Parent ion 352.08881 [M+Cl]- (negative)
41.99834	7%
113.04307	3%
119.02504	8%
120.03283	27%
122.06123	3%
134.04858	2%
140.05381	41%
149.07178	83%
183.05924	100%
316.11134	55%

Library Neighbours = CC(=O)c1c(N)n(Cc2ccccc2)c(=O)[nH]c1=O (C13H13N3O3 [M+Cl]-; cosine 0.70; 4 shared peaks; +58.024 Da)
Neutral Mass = 317.1198
Formula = C16H19N3O2S
Rdbe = 9
Groups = amide; urea; benzene ring; thiophene
Smiles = CCc1c(C)sc(NC(=O)Nc2ccc(C)cc2)c1C(N)=O
Instrument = Orbitrap ID-X, MSn scans merged into one pseudo-MS2
Collision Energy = NCE 15/20/40/60 merged
